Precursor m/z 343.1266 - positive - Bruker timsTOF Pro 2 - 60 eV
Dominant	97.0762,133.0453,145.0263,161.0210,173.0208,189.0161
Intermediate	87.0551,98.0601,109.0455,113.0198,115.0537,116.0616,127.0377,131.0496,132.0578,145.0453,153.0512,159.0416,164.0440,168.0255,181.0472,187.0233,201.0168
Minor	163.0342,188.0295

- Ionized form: [M+H]+
- Which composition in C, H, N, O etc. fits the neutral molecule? C16H17F3N2O3
- Structure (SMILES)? C=CCOc1ccc(C(F)(F)F)cc1C(=O)N1CCNC(=O)CC1
